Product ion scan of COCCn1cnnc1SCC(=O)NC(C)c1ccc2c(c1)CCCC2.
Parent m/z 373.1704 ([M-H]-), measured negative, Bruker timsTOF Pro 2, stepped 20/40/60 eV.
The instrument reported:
DOMINANT (over 30%)	126.0137 [C4H4N3S-] 248.1109 158.0403 [C5H8N3OS-] 341.1458 [C18H21N4OS-] 98.9911 [C4H3OS-]
INTERMEDIATE (5 to 30%)	241.1446 341.1369 67.0299 [C3H3N2-] 341.1626 373.1675 99.0022 [C3H3N2S-]
